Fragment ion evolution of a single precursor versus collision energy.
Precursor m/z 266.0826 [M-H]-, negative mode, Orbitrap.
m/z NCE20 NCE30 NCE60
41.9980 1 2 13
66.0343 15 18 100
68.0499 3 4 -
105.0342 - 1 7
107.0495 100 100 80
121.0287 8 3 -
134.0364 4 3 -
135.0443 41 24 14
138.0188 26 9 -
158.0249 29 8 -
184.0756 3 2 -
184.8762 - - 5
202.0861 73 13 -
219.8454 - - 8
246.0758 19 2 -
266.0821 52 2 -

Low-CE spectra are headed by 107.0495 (C7H7O-); high-CE spectra are headed by 66.0343 (C4H4N-).
State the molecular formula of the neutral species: C13H14FNO4. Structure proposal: O=C(O)C1CC(F)CN1C(=O)OCc1ccccc1.
